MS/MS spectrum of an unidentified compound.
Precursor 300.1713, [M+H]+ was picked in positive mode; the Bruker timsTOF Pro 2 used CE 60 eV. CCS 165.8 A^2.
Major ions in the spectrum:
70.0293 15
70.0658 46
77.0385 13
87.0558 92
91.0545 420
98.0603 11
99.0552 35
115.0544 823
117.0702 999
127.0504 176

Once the [M+H]+ adduct is accounted for, M = 300.1713 - 1.0073 = 299.1640 Da.
22 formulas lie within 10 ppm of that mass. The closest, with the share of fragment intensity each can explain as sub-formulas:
C10H21N9S -0.1 ppm, 93%
C17H21N3O2 +2.2 ppm, 100%
C10H18FN9O +7.3 ppm, 100%
C12H19F2N7 -9.9 ppm, 93%
Tied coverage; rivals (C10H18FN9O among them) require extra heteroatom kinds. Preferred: C17H21N3O2, +2.2 ppm, RDBE 9.
Working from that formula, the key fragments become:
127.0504 C5H7N2O2+, loss of C12H15N
117.0702 C9H9+, loss of C8H13N3O2
115.0544 C9H7+, loss of C8H15N3O2
99.0552 C4H7N2O+, loss of C13H15NO
91.0545 C7H7+, loss of C10H15N3O2; benzyl/tropylium
87.0558 C3H7N2O+, loss of C14H15NO
70.0658 C4H8N+, loss of C13H14N2O2
The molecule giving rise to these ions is O=C(CN(C1CC1)C1CCc2ccccc21)N1CCNC1=O (C17H21N3O2).
